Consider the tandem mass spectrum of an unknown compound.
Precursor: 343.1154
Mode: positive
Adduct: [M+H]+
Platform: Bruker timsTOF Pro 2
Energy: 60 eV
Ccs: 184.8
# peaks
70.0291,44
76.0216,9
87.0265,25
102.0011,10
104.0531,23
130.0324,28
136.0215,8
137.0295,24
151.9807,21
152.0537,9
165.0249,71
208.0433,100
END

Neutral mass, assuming [M+H]+: 343.1154 - 1.0073 = 342.1081 Da.
There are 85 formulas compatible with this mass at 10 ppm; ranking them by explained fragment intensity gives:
C15H22N2O3S2 +2.7 ppm, 97%
C12H21ClF2N4OS -3.3 ppm, 95%
C13H16F2N6OS +2.0 ppm, 92%
C11H21F2N4O2PS -2.8 ppm, 67%
Fragment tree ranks C15H22N2O3S2 first (+2.7 ppm, RDBE 6).
The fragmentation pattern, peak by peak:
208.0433 C10H10NO2S+, loss of C5H13NOS
130.0324 C5H8NOS+, loss of C10H15NO2S
104.0531 C4H10NS+, loss of C11H13NO3S
87.0265 C4H7S+, loss of C11H16N2O3S
70.0291 C3H4NO+, loss of C12H19NO2S2
Fragmentation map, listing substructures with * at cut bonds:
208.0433 *C(=O)Nc1sc(C(C)(C)C)cc1C(*)=O
130.0324 *C(=O)N1CCSCC1
104.0531 *N1CCSCC1
87.0265 *CCSCC*
Pretty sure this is methyl 5-tert-butyl-2-[(thiomorpholine-4-carbonyl)amino]thiophene-3-carboxylate, C15H22N2O3S2, SMILES COC(=O)c1cc(C(C)(C)C)sc1NC(=O)N1CCSCC1.
